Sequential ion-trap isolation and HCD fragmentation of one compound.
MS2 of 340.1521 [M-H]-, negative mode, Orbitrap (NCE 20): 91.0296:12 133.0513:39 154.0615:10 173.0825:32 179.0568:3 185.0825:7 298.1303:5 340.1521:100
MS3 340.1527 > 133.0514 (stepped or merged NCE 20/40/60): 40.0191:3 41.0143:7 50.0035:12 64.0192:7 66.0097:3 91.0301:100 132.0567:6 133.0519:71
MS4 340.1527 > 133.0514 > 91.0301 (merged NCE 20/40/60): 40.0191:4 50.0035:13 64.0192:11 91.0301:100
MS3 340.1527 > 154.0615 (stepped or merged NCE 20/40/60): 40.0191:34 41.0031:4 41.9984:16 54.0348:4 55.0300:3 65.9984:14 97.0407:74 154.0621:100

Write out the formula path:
C16H18N7O2- -(C10H13N3O2)-> C6H5N4- -(CH2N2)-> C5H3N2-
C16H18N7O2- -(C10H10N4)-> C6H8N3O2-
Empirical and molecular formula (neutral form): C16H19N7O2
Molecular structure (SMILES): Cn1c(N2CCC(Nc3ncnn4cccc34)C2)cc(=O)n(C)c1=O
